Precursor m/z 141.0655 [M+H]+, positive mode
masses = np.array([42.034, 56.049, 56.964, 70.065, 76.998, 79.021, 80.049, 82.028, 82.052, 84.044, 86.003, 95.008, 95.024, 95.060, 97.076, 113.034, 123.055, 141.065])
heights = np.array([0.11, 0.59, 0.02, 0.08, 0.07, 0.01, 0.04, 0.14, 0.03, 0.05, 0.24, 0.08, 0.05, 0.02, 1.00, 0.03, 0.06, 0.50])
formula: C6H8N2O2
fragments: 123.055 C6H7N2O+; 97.076 C5H9N2+; 95.024 C4H3N2O+
rdbe: 4
groups: carboxylic acid; pyrazole
smiles: Cc1nn(C)cc1C(=O)O
instrument: Orbitrap ID-X
collision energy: NCE 30
